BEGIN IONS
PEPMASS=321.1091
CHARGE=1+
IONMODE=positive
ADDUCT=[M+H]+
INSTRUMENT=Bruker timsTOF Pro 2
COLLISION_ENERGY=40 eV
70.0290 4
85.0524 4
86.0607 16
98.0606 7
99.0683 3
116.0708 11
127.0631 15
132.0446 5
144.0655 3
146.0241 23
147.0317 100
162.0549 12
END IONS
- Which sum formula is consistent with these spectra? C15H16N2O6
- Which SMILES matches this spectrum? COc1cc(C#N)ccc1OCC(=O)N1CCOCC1C(=O)O
- Molecule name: 4-[2-(4-cyano-2-methoxyphenoxy)acetyl]morpholine-3-carboxylic acid
